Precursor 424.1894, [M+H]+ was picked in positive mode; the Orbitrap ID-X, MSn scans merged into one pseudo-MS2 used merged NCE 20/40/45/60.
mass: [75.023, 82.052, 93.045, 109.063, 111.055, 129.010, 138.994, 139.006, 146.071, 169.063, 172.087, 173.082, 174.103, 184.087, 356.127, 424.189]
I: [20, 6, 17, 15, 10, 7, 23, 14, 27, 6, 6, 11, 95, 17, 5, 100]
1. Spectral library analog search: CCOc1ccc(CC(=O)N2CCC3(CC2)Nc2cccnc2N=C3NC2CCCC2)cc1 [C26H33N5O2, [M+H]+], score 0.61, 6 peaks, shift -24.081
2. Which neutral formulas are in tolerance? C17H33ClF3NO3S (-0.1 ppm), C13H32ClF2N7S2 (+1.0 ppm), C23H26ClN5O (-1.1 ppm), C16H25F4N7S (-1.7 ppm), C24H29N3S2 (+4.3 ppm); 66 CHNOPSFCl formulas within 5 ppm
3. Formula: C23H26ClN5O
4. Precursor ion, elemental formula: C23H27ClN5O+
5. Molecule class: Organoheterocyclic compounds / Piperidines
6. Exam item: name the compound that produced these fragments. 1-(2-CHLOROBENZOYL)-N-CYCLOPENTYL-1'H-SPIRO[PIPERIDINE-4,2'-PYRIDO[2,3-B]PYRAZIN]-3'-AMINE
7. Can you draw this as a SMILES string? O=C(c1ccccc1Cl)N1CCC2(CC1)Nc1cccnc1N=C2NC1CCCC1
